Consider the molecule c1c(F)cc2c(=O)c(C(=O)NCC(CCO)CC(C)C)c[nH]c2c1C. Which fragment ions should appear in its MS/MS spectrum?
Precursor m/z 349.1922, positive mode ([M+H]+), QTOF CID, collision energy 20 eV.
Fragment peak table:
+++ > 30 %: 128.144,146.155,349.193. ++ 5–30 %: 203.062,204.046,222.057,331.182. + ≤ 5 %: 221.072,233.073.
Ion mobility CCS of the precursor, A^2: 187.0
